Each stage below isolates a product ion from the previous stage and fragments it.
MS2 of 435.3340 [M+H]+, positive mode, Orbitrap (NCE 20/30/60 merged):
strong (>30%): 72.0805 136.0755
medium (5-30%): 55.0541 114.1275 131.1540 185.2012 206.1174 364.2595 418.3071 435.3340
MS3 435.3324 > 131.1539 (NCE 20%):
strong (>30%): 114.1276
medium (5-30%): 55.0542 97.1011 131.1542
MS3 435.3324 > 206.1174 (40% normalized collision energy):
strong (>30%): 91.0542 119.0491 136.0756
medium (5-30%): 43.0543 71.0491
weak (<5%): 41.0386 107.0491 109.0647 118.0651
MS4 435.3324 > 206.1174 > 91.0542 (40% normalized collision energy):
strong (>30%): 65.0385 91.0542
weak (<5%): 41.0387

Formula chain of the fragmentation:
C24H43N4O3+ -(C17H24N2O3)-> C7H19N2+
C24H43N4O3+ -(C12H27N3O)-> C12H16NO2+ -(C5H9NO2)-> C7H7+
formula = C24H42N4O3
class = Carboxylic acids and derivatives / Amino acids, peptides, and analogues
smiles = CCCC(=O)NC(Cc1ccc(O)cc1)C(=O)NCCCCCCCNCCCCN
name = Philanthotoxin-74
